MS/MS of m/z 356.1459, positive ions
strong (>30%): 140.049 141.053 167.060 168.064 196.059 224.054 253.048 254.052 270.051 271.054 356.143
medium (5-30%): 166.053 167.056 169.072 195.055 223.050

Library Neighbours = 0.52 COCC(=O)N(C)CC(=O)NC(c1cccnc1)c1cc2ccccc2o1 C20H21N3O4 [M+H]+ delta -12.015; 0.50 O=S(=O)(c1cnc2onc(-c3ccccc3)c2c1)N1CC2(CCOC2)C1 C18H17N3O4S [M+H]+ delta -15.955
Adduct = [M]+
Formula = C16H19F3N4O2
Rdbe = 8
Class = Amines
Smiles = CC1CCN1c1nc(N2CC3C(CC(=O)O)C3C2)cc(C(F)(F)F)n1
Name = Ketohexokinase inhibitor 1
Instrument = Orbitrap ID-X, MSn scans merged into one pseudo-MS2
Collision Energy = stepped or merged NCE 20/40/45/60
